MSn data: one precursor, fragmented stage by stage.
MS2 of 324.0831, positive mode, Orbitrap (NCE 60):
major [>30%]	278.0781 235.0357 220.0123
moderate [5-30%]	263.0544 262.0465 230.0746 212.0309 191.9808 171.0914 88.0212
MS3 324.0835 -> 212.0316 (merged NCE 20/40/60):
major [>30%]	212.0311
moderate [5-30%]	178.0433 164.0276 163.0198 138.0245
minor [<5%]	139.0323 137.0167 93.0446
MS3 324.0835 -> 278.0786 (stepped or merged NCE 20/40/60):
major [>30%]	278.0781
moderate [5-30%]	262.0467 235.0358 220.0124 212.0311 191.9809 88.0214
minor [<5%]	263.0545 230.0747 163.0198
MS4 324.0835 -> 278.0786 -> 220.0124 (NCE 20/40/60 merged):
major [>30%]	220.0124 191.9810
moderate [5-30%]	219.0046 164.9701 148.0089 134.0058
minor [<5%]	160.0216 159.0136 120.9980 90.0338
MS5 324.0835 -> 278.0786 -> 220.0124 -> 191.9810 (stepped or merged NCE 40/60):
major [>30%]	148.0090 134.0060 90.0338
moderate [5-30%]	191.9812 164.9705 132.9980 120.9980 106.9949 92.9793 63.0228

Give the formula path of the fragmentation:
C14H18N3O2S2+ -(CH2O2)-> C13H16N3S2+ -(C3H8N)-> C10H8N2S2+ -(C2H4)-> C8H4N2S2+
{"adduct": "[M+H]+", "formula": "C14H17N3O2S2", "smiles": "CSc1nc(N(C)CC(=O)O)c2c3c(sc2n1)CCCC3"}
